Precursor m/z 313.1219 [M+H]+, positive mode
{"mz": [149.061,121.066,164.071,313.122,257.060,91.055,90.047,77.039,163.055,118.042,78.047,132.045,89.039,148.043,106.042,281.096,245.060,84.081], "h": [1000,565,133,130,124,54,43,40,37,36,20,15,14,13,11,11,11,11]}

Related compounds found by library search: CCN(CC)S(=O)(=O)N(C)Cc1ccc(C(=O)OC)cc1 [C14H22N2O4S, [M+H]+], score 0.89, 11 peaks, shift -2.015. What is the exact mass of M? 312.1144. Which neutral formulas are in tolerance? C14H20N2O4S (+0.8 ppm), C22H16O2 (-1.3 ppm), C8H21N6O3PS (+4.1 ppm), C18H12N6 (+7.3 ppm), C12H19F3N2O2S (+8.6 ppm); 50 CHNOPSFCl formulas within 10 ppm. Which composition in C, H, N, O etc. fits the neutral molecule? C14H20N2O4S. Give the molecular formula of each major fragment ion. 257.060 C10H13N2O4S+, 164.071 C9H10NO2+, 149.061 C9H9O2+, 121.066 C8H9O+, 118.042 C8H6O+, 91.055 C7H7+, 90.047 C7H6+, 77.039 C6H5+. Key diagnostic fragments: 91.055 = benzyl/tropylium; 77.039 = phenyl. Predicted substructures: ester; methoxy; sulfonamide; benzene ring; pyrrolidine. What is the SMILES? O=S(=O)(NCc1ccc(C(=O)OC)cc1)N1CCCC1C. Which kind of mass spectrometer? Bruker timsTOF Pro 2. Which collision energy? 20/40/60 eV combined. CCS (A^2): 165.1.
